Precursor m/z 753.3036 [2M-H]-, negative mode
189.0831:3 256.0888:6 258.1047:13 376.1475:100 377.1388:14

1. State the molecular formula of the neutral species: C19H21F2N3O3
2. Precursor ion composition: C38H41F4N6O6-
3. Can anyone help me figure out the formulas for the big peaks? 376.1475 C19H20F2N3O3-; 258.1047 C14H13FN3O-; 256.0888 C14H11FN3O-
4. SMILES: CC(C)(C)n1cc(C(=O)N2CCC(C(=O)O)C2)c(-c2ccc(F)cc2F)n1
5. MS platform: Bruker timsTOF Pro 2
6. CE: stepped 20/40/60 eV
7. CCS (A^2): 268.6
